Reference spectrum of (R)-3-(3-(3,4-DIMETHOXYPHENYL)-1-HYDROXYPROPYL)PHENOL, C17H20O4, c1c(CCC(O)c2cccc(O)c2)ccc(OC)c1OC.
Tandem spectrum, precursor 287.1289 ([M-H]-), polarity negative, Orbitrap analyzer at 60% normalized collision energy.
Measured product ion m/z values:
93.0345 Th / 23; 121.0295 Th / 100; 134.0373 Th / 43; 135.0451 Th / 42; 149.0613 Th / 22
